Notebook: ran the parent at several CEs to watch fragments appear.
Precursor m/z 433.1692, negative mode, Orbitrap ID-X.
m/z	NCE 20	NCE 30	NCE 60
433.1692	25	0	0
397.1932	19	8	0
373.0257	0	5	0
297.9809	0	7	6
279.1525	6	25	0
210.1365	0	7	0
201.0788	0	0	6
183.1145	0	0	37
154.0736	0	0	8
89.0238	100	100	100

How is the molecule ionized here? [M+Cl]-
Which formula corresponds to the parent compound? C23H27FN2O3
Enter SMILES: CC(O)(CNC(=O)C1CCCN(C(=O)Cc2ccccc2)C1)c1ccc(F)cc1
